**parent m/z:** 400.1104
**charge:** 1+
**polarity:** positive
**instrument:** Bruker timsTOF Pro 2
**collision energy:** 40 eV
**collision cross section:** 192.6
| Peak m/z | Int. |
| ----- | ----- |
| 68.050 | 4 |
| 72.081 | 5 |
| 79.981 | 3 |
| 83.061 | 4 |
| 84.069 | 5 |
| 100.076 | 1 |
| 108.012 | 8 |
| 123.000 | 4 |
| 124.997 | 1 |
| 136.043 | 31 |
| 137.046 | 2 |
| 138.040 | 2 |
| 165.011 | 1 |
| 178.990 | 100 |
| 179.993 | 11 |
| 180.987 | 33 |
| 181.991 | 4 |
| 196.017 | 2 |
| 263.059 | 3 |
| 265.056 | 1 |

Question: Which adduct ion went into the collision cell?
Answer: [M+H]+
Question: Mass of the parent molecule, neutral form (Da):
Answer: 399.1020
Question: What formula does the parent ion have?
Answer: C17H23ClN3O4S+
Question: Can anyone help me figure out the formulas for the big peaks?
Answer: 178.990 C9H4ClO2+, 136.043 C4H10NO2S+, 108.012 C2H6NO2S+
Question: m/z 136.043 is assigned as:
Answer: C4H10NO2S+
Question: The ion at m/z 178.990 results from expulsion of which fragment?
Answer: C8H19N3O2S
Question: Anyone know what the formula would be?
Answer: C17H22ClN3O4S
Question: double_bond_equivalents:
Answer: 8
Question: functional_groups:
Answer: amide, sulfonamide, benzene ring, piperazine, furan, aryl chloride
Question: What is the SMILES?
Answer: CCN(CC)S(=O)(=O)N1CCN(C(=O)c2cc3cc(Cl)ccc3o2)CC1
